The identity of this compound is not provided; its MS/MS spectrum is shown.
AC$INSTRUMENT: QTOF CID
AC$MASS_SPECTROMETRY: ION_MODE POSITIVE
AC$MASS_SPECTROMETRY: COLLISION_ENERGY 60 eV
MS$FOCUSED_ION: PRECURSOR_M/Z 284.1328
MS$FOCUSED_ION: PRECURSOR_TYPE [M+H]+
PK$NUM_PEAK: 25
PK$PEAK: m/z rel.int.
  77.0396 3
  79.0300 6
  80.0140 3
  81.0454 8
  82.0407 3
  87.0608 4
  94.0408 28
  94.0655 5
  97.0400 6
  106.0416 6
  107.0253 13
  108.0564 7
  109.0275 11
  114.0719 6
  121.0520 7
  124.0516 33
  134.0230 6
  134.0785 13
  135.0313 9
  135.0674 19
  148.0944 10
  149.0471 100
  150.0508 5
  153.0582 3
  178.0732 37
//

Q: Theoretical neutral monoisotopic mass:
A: 283.1245
Q: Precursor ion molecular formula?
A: C12H16F2N5O+
Q: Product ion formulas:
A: 178.0732 C7H8N5O+, 149.0471 C6H5N4O+, 135.0313 C5H3N4O+, 134.0785 C6H10F2N+, 114.0719 C6H9FN+
Q: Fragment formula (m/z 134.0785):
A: C6H10F2N+
Q: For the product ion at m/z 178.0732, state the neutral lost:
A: C5H8F2
Q: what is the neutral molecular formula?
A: C12H15F2N5O
Q: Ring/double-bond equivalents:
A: 7
Q: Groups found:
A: aniline nitrogen, piperidine, pyrazole, pyrimidine
Q: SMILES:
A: CC1CN(c2nc3c(cnn3C)c(=O)[nH]2)CCC1(F)F
